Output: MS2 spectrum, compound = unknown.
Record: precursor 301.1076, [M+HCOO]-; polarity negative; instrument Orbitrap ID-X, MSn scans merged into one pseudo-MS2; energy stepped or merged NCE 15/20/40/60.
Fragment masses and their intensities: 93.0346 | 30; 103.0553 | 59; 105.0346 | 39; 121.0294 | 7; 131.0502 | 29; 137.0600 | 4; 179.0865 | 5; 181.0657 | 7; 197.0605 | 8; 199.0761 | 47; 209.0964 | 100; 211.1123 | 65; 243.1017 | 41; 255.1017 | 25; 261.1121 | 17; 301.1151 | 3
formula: C16H16O3
smiles: CC(C(=O)O)c1cccc(C(O)c2ccccc2)c1
